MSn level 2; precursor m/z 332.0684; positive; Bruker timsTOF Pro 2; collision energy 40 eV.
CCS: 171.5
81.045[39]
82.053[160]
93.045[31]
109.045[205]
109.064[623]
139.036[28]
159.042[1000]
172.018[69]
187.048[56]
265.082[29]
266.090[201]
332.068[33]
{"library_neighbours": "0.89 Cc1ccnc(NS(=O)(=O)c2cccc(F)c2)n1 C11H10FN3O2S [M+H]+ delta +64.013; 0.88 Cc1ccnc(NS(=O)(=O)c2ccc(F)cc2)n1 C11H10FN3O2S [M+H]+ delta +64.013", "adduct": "[M+H]+", "neutral_mass": "331.0602", "candidate_formulas": "C14H16F2NO2PS (+1.2 ppm), C13H12F3N3O2S (+2.7 ppm), C10H16F3N3O2S2 (-7.5 ppm), C8H15F2N5O3S2 (+8.1 ppm), C19H10FN3S (+9.6 ppm); 83 CHNOPSFCl formulas within 10 ppm", "formula": "C13H12F3N3O2S", "groups": "sulfonamide, benzene ring, pyrimidine, trifluoromethyl", "smiles": "Cc1ccnc(NS(=O)(=O)c2ccc(C(F)(F)F)cc2C)n1"}
